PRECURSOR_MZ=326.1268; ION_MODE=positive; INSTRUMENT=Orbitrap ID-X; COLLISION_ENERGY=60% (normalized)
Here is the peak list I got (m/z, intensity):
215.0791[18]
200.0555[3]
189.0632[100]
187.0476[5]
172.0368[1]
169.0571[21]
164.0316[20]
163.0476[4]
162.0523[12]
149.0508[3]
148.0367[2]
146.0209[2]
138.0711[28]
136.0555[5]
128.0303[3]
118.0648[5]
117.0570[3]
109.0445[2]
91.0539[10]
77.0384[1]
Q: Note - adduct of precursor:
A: [M+H]+
Q: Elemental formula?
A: C16H15F4N3
Q: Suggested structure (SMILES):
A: Fc1ccccc1N1CCN(c2cc(C(F)(F)F)ccn2)CC1
